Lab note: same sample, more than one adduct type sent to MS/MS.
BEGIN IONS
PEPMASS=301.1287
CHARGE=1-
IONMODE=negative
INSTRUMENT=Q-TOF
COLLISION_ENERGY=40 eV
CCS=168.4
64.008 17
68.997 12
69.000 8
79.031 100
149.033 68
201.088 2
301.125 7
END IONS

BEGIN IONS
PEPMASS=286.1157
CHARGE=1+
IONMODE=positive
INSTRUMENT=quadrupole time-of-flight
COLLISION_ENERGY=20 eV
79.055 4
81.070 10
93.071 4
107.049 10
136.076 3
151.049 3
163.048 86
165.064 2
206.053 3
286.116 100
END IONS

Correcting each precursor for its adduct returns 302.1360 from 301.1287 as [M-H]-, 302.1350 from 286.1157 as [M+H-NH3]+.
Neutral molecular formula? C13H17F3N4O
Which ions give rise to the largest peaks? from the [M+H-NH3]+ precursor, 163.048 C6H6F3N2+; 136.076 C8H10NO+; 107.049 C7H7O+; 81.070 C6H9+; 79.055 C6H7+
Report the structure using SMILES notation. C(NC(=O)C1CC(N)C2CC12)c1cc(C(F)(F)F)nn1C
